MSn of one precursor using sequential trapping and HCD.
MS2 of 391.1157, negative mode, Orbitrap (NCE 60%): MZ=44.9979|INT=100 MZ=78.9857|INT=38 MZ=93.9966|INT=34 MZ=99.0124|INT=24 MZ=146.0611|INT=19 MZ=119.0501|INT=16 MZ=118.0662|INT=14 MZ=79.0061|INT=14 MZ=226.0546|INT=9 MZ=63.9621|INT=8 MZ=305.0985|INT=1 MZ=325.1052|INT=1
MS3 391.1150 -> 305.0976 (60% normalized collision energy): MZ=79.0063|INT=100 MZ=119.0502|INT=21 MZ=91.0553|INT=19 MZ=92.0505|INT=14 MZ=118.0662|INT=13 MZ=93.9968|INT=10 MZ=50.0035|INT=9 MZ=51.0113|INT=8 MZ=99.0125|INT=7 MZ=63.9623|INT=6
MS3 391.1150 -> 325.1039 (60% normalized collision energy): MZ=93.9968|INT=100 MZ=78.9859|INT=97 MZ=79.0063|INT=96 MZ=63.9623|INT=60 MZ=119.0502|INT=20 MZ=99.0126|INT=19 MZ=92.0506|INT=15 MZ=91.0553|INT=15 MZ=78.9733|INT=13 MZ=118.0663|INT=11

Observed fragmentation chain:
C13H22F3N2O6S- -(CH4F2O2)-> C12H18FN2O4S-
C13H22F3N2O6S- -(CH3FO2)-> C12H19F2N2O4S-
Adduct: [M+HCOO]-
Formula: C12H21F3N2O4S
Smiles: S(C)(=O)(=O)N1CCC(CNC(=O)CCC(F)(F)F)(OC)CC1
